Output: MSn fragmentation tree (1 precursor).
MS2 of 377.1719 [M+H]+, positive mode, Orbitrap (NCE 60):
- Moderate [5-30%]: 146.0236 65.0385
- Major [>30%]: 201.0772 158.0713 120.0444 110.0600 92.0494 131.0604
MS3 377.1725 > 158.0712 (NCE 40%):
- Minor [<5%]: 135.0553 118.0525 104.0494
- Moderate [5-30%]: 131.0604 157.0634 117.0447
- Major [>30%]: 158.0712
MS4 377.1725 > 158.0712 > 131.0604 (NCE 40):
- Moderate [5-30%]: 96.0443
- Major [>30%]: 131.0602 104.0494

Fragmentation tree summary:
C20H21N6O2+ -(C11H13N3O2)-> C9H8N3+ -(CHN)-> C8H7N2+
Which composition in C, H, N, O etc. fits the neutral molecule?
C20H20N6O2
Proposed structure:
O=C(NCc1cccnc1-n1ccnc1)Nc1cccc(C(=O)NC2CC2)c1
